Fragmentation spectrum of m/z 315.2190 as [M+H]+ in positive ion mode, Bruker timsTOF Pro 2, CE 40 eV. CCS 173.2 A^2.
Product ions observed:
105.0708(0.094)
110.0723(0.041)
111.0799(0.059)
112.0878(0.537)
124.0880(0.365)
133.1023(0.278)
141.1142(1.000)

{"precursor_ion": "C18H27N4O+", "fragments": "141.1142 C6H13N4+; 124.0880 C6H10N3+; 112.0878 C5H10N3+", "formula": "C18H26N4O", "rdbe": "8", "smiles": "C(C)(CNC(=O)CC(C)c1ccc(CC)cc1)c1nncn1C"}
